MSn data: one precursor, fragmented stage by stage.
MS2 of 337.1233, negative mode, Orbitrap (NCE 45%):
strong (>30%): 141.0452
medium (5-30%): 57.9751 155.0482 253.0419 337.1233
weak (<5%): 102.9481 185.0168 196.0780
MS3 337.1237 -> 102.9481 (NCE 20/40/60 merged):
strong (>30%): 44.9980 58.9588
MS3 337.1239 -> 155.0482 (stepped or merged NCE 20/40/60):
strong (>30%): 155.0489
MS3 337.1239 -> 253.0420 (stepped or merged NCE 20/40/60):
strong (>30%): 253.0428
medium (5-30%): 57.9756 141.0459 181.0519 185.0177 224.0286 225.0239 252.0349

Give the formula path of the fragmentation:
C17H17N6S- -(C5H10N)-> C12H7N5S-
Adduct: [M-H]-
Formula: C17H18N6S
Name: 2-[3-(piperidin-1-ylmethyl)[1,2,4]triazolo[3,4-b][1,3,4]thiadiazol-6-yl]-1H-indole
Smiles: c1ccc2[nH]c(-c3nn4c(CN5CCCCC5)nnc4s3)cc2c1
